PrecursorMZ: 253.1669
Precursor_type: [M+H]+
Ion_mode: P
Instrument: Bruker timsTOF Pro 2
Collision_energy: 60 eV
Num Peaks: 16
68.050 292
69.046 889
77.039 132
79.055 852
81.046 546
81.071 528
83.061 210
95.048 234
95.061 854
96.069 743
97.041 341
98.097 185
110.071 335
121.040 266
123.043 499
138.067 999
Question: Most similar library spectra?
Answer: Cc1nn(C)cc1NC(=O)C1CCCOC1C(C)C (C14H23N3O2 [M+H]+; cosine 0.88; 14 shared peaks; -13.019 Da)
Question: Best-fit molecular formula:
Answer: C12H20N4O2
Question: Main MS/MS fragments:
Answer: 138.067 C6H8N3O+, 123.043 C7H7O2+, 96.069 C5H8N2+, 95.061 C5H7N2+, 81.071 C6H9+, 81.046 C4H5N2+, 79.055 C6H7+, 69.046 C3H5N2+
Question: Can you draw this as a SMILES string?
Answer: Cc1nn(C)cc1NC(=O)NC1CCCCC1O
Question: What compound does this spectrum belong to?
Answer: 3-(1,3-dimethyl-1H-pyrazol-4-yl)-1-[(1S,2S)-2-hydroxycyclohexyl]urea
